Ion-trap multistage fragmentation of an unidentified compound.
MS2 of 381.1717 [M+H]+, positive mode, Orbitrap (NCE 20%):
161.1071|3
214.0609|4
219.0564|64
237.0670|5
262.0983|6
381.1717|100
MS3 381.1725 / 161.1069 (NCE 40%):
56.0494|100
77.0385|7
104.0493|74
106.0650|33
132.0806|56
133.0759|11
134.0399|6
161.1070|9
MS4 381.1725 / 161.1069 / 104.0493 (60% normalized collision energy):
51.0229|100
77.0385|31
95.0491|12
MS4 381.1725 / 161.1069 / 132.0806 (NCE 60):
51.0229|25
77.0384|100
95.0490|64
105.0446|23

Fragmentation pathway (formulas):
C21H22FN4O2+, minus C11H9FN2O2 gives C10H13N2+, minus C3H7N gives C7H6N+
C21H22FN4O2+, minus C11H9FN2O2 gives C10H13N2+, minus CH3N gives C9H10N+
{"formula": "C21H21FN4O2", "smiles": "COc1cn(-c2ccc(F)cc2)nc1C(=O)N1CCN(c2ccccc2)CC1"}
